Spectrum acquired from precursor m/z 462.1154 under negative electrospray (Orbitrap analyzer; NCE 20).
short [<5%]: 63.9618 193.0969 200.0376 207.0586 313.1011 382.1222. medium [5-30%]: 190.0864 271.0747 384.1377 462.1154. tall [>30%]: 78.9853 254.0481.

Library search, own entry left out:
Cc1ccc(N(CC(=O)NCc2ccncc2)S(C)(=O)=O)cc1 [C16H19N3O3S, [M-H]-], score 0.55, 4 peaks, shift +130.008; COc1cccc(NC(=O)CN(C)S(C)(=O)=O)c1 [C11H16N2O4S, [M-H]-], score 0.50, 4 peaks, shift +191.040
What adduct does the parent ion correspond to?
[M-H]-
Suggest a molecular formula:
C21H25N3O5S2
Fragment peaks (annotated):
384.1377 C20H22N3O3S-; 271.0747 C11H15N2O4S-; 254.0481 C11H12NO4S-; 200.0376 C8H10NO3S-; 78.9853 CH3O2S-
Which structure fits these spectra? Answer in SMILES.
COc1ccc(N(C(C)C(=O)NN=Cc2ccc(OC3CSC3)cc2)S(C)(=O)=O)cc1
